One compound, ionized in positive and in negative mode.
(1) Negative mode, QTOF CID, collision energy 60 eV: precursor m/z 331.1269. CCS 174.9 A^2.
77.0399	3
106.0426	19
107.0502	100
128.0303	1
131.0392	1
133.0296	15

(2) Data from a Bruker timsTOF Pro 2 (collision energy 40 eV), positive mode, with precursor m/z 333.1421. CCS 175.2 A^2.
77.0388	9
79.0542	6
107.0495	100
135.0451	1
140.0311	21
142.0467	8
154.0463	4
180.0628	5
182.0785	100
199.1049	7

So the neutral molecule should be 332.1342 from 331.1269 as [M-H]-, 332.1348 from 333.1421 as [M+H]+.
FORMULA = C18H18F2N2O2
FRAGMENTS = from the [M-H]- precursor, 133.0296 C8H5O2-; 107.0502 C7H7O-; 106.0426 C7H6O-; 77.0399 C6H5-
SMILES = O=C(Cc1ccccc1O)NC1CCN(c2ccc(F)cc2F)C1
